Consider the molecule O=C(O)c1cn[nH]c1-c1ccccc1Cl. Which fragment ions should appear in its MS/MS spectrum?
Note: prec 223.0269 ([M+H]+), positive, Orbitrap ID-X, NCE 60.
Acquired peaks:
75.0229(12) (C6H3+)
89.0385(48)
114.0339(14)
116.0495(45)
117.0573(60)
122.9996(44)
125.0153(21) (C7H6Cl+)
129.0102(42)
134.0601(12)
138.0105(29)
139.0058(47)
142.0526(21) (C9H6N2+)
149.0153(31)
150.0106(100)
178.0056(70)
205.0164(23) (C10H6ClN2O+)
